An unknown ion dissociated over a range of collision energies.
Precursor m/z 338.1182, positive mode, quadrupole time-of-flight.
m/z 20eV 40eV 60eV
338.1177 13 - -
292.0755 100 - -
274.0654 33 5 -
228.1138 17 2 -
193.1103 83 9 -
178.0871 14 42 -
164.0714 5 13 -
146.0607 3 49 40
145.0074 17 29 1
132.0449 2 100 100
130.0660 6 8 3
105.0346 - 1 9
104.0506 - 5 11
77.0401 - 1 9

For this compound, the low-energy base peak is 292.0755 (C13H14N3O3S+) and the high-energy base peak is 132.0449 (C8H6NO+).
Question: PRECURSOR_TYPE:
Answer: [M+H]+
Question: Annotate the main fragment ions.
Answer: 292.0755 C13H14N3O3S+; 274.0654 C13H12N3O2S+; 193.1103 C11H15NO2+; 178.0871 C10H12NO2+; 164.0714 C9H10NO2+; 146.0607 C9H8NO+; 145.0074 C4H5N2O2S+; 132.0449 C8H6NO+
Question: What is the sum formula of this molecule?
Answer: C15H19N3O4S
Question: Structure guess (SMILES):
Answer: CCOC(=O)c1ccccc1N(CC)S(=O)(=O)c1cn(C)cn1
